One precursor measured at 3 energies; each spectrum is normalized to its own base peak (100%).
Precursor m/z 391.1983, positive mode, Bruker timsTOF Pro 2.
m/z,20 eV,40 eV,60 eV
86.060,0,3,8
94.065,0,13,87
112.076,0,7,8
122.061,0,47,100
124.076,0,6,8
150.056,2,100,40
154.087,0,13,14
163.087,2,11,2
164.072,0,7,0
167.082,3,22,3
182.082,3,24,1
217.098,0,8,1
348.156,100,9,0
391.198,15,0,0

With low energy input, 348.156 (C17H22N3O5+) is the prominent product ion; with high energy input, 122.061 (C7H8NO+) is.
1. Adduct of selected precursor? [M+H]+
2. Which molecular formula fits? C19H26N4O5
3. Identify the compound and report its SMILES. Cc1nc(C2CC2)oc1C(=O)NCC1(O)CN(C(=O)C2CCC(=O)N(C)C2)C1
